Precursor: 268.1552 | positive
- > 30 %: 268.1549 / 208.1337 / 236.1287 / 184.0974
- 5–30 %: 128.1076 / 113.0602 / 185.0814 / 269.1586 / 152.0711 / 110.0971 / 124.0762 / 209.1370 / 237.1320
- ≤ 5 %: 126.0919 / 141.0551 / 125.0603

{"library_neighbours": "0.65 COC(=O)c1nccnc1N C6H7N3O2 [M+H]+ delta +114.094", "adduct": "[M+H]+", "formula": "C14H21NO4", "precursor_ion": "C14H22NO4+", "smiles": "COC(=O)C1CCC1C(=O)N1CCOCC2(CC2)C1", "instrument": "Bruker timsTOF Pro 2", "collision_energy": "20 eV", "ccs": "159.7"}
